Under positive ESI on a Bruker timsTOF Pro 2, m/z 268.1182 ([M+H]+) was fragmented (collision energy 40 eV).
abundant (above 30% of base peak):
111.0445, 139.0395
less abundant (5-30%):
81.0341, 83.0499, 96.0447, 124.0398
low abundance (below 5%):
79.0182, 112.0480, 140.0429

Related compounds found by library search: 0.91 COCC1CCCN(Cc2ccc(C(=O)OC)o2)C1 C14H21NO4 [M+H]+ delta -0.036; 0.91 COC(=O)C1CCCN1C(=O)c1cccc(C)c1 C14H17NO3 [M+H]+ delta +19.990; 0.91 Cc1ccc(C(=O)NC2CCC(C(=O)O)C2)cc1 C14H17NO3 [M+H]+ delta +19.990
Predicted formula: C13H17NO5
Identify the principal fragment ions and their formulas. 139.0395 C7H7O3+, 124.0398 C6H6NO2+, 111.0445 C6H7O2+, 96.0447 C5H6NO+, 83.0499 C5H7O+, 81.0341 C5H5O+, 79.0182 C5H3O+
Detected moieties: carboxylic acid; amide; methoxy; furan
Structural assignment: COCc1ccc(C(=O)NC2CCC(C(=O)O)C2)o1
Common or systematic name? (1S,3R)-3-[5-(methoxymethyl)furan-2-amido]cyclopentane-1-carboxylic acid
